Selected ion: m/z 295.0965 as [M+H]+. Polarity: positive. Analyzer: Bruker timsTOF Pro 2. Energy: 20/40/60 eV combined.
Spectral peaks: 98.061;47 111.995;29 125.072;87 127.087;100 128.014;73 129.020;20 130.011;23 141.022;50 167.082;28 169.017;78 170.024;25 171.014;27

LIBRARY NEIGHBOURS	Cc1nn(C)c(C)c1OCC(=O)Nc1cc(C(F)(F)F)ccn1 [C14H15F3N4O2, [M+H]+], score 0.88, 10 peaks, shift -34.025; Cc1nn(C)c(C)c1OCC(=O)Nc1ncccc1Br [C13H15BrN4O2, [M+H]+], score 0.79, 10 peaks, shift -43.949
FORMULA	C13H15ClN4O2
FRAGMENTS	169.017 C7H6ClN2O+; 141.022 C6H6ClN2+; 127.087 C6H11N2O+; 125.072 C6H9N2O+; 111.995 C5H3ClN+
GROUPS	amide, pyridine, pyrazole, aryl chloride
SMILES	Cc1nn(C)c(C)c1OCC(=O)Nc1ncccc1Cl
NAME	N-(3-chloropyridin-2-yl)-2-[(1,3,5-trimethyl-1H-pyrazol-4-yl)oxy]acetamide
